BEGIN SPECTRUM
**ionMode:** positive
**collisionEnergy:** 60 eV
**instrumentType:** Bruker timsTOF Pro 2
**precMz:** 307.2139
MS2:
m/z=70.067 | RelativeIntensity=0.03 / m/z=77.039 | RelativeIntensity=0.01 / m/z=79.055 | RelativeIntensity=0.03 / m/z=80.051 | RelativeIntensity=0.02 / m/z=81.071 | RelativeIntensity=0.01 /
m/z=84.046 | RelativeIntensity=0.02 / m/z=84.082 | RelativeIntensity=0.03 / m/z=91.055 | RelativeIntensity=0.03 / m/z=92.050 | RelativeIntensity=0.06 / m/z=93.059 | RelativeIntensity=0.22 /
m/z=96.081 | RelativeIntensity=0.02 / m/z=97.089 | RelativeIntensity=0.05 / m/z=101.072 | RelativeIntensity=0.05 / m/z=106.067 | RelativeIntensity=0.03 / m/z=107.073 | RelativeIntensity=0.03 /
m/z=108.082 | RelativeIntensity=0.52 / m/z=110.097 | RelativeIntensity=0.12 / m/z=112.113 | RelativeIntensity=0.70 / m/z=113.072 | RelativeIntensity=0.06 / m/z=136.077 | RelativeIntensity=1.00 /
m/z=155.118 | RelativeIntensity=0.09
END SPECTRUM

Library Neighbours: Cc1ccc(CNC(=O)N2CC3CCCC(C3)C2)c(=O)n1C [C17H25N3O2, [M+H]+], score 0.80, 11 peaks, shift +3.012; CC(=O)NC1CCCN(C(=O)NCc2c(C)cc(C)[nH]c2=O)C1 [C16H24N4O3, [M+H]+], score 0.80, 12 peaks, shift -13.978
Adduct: [M+H]+
Formula: C16H26N4O2
Fragments: 155.118 C8H15N2O+; 136.077 C8H10NO+; 113.072 C5H9N2O+; 112.113 C7H14N+; 110.097 C7H12N+; 108.082 C7H10N+; 93.059 C6H7N+; 92.050 C6H6N+
Rdbe: 6
Groups: tertiary amine; urea; pyridine; pyrrolidine
Name: 1-[(4,6-dimethyl-2-oxo-1,2-dihydropyridin-3-yl)methyl]-3-[1-(pyrrolidin-1-yl)propan-2-yl]urea
Smiles: Cc1cc(C)c(CNC(=O)NC(C)CN2CCCC2)c(=O)[nH]1
